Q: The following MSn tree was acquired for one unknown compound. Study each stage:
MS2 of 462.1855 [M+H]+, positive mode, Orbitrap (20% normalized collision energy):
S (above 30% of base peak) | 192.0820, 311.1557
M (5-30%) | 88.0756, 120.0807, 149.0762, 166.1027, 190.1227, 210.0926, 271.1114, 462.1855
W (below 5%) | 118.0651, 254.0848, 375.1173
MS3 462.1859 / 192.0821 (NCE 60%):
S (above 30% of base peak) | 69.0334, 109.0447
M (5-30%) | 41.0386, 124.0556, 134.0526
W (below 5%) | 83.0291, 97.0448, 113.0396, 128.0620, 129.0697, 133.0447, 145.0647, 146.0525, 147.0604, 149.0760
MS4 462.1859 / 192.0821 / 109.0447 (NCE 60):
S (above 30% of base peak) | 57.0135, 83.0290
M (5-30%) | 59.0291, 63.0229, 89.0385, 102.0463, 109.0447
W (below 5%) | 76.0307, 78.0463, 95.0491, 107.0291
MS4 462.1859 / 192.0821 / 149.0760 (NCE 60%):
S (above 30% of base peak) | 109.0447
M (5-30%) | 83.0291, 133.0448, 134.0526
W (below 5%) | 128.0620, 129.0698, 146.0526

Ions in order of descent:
C23H29FN3O4S+, minus C12H18N2O3S gives C11H11FNO+, minus C4H5NO gives C7H6F+
C23H29FN3O4S+, minus C12H18N2O3S gives C11H11FNO+, minus CHNO gives C10H10F+
{"formula": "C23H28FN3O4S", "smiles": "O=C(NCc1ccccc1CS(=O)(=O)N1CCOCC1)N1CCCC1c1ccc(F)cc1"}
